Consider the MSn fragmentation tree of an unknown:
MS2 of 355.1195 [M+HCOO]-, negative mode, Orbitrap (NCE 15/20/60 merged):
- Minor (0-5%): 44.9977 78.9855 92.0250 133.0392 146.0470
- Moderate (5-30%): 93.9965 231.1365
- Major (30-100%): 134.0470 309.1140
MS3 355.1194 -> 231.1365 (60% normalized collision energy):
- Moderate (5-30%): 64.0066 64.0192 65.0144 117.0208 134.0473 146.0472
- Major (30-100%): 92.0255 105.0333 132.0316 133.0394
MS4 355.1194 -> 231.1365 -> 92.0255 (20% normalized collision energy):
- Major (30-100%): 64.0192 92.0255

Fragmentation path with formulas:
C13H19N6O4S- -(C2H4O4S)-> C11H15N6-
formula	C12H18N6O2S
smiles	CS(=O)(=O)N1CCC(CNc2ncnc3[nH]ncc23)CC1
